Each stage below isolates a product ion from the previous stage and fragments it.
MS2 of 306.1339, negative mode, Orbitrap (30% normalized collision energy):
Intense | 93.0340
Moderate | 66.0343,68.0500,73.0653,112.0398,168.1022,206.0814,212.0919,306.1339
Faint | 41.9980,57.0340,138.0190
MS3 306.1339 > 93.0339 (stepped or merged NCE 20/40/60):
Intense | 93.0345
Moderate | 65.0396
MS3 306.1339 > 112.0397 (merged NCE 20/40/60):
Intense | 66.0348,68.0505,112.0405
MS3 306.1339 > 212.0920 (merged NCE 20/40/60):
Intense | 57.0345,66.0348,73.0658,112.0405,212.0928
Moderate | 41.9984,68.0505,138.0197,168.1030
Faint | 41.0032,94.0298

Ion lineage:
C16H20NO5- -(C10H15NO4)-> C6H5O-
C16H20NO5- -(C11H14O3)-> C5H6NO2-
C16H20NO5- -(C6H6O)-> C10H14NO4-
How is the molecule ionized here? [M-H]-
From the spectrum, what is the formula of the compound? C16H21NO5
Can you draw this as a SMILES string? CC(C)(C)OC(=O)N1CC(Oc2ccccc2)CC1C(=O)O
